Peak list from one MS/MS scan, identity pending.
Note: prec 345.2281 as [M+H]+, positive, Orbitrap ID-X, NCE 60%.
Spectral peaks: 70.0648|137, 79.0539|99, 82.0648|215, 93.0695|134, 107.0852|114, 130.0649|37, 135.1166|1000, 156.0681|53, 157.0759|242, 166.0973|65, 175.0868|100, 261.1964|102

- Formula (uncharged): C19H28N4O2
- SMILES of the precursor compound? Cc1nc(C2CCCN2CC(=O)NC2C3CC4CC(C3)CC2C4)no1
